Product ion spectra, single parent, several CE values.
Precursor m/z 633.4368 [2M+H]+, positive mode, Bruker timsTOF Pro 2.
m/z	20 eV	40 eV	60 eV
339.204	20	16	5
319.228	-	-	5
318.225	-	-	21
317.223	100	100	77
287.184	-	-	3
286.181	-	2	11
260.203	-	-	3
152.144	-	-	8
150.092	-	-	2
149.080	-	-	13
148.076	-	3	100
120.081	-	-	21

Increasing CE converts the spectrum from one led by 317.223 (C19H29N2O2+) to one led by 148.076 (C9H10NO+).
{"fragments": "317.223 C19H29N2O2+, 286.181 C18H24NO2+, 148.076 C9H10NO+, 120.081 C8H10N+", "formula": "C19H28N2O2", "smiles": "C1CCC(CC(=O)N(C)Cc2ccc(C(=O)NC)cc2)CC1C", "name": "N-methyl-4-{[N-methyl-2-(3-methylcyclohexyl)acetamido]methyl}benzamide"}
